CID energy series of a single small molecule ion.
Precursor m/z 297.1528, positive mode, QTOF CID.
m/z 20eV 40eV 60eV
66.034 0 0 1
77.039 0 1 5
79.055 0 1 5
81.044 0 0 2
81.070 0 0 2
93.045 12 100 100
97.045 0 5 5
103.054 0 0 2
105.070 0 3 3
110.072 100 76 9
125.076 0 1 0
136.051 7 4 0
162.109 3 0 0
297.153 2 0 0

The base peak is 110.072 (C5H8N3+) when the collision energy is low and 93.045 (C5H5N2+) when it is high.
- Which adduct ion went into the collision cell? [M+H]+
- For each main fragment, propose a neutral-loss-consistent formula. 110.072 C5H8N3+; 93.045 C5H5N2+
- Which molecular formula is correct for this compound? C14H18F2N4O
- Top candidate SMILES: O=C(NCc1cnccn1)NC1CCC2(CC1)CC2(F)F
- Which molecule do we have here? 3-{1,1-difluorospiro[2.5]octan-6-yl}-1-[(pyrazin-2-yl)methyl]urea
